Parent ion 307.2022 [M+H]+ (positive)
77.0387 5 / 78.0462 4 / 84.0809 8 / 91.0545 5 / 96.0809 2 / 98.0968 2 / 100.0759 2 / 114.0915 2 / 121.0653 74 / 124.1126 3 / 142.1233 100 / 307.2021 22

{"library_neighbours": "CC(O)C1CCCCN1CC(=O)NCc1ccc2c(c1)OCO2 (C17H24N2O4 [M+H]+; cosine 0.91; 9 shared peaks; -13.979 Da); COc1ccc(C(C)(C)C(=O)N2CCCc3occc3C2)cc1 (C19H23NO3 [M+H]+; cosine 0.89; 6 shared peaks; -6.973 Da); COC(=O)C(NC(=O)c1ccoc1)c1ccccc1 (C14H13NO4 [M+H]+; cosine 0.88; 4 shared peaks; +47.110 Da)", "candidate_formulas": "C10H26N8OS (-0.3 ppm), C14H27FN2O4 (-1.8 ppm), C17H26N2O3 (+1.9 ppm), C15H28F2N2S (+2.6 ppm), C12H27ClN6O (+4.7 ppm); 15 CHNOPSFCl formulas within 10 ppm", "formula": "C17H26N2O3", "fragments": "142.1233 C8H16NO+, 124.1126 C8H14N+, 121.0653 C8H9O+, 91.0545 C7H7+, 84.0809 C5H10N+, 78.0462 C6H6+, 77.0387 C6H5+", "smiles": "COc1ccc(CNC(=O)C(C)N2CC(C)OC(C)C2)cc1", "name": "2-(2,6-dimethylmorpholin-4-yl)-N-[(4-methoxyphenyl)methyl]propanamide", "instrument": "Bruker timsTOF Pro 2", "collision_energy": "20/40/60 eV combined", "ccs": "180.5"}
